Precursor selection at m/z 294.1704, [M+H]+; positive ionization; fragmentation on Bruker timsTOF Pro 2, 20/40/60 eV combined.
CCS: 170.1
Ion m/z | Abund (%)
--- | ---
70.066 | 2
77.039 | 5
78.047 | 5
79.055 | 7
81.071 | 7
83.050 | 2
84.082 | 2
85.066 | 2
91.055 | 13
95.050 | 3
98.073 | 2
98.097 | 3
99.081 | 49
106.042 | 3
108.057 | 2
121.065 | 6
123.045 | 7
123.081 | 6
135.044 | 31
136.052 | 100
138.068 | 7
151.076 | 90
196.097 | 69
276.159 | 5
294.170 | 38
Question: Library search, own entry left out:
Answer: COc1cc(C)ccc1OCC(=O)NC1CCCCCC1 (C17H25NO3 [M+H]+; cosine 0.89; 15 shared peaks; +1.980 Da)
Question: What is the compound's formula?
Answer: C16H23NO4
Question: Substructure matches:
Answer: amide, methoxy, benzene ring
Question: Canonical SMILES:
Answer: COc1cc(C)ccc1OCC(=O)NCC1(C)CCCO1
